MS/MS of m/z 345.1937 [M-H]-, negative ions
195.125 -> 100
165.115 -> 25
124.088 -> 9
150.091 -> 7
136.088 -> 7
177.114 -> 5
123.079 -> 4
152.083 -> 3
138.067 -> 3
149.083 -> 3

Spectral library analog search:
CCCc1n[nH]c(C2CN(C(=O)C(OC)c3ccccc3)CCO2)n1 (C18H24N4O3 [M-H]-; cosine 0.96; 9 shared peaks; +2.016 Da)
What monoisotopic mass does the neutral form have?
346.2005
Which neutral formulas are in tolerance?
C10H28ClFN8O2 (+0.6 ppm), C18H26N4O3 (+1.4 ppm), C12H27N8O2P (+4.4 ppm), C12H28F2N4O5 (-5.2 ppm); 28 CHNOPSFCl formulas within 10 ppm
What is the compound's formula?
C18H26N4O3
Ion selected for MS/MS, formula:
C18H25N4O3-
What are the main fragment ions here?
195.125 C9H15N4O-; 165.115 C8H13N4-; 150.091 C9H12NO-; 136.088 C7H10N3-; 124.088 C6H10N3-
Which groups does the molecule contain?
amide; morpholine; furan
Connectivity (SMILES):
Cc1cc(C(C)C(=O)N2CCOC(c3nc(C(C)C)n[nH]3)C2)c(C)o1
Instrument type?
Bruker timsTOF Pro 2
Energy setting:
40 eV
CCS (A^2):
188.9
